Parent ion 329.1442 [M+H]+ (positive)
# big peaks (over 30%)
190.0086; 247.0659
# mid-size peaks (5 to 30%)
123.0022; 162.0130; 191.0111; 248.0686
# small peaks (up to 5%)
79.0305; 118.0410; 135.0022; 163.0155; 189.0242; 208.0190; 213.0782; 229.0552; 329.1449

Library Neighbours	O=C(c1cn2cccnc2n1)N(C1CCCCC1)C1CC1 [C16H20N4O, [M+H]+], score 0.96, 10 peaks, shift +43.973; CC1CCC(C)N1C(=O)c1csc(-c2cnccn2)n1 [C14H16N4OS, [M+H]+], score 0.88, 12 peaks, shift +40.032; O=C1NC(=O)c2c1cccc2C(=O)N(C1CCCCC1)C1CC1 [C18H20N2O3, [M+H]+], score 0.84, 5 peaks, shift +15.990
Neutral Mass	328.1358
Formula	C17H20N4OS
Fragments	247.0659 C11H11N4OS+, 229.0552 C11H9N4S+, 190.0086 C8H4N3OS+, 162.0130 C7H4N3S+, 79.0305 C4H3N2+
Smiles	O=C(c1csc(-c2ncccn2)n1)N(C1CCCCC1)C1CC1
Name	N-cyclohexyl-N-cyclopropyl-2-(pyrimidin-2-yl)-1,3-thiazole-4-carboxamide
Instrument	Bruker timsTOF Pro 2
Collision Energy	stepped 20/40/60 eV
Ccs	179.4
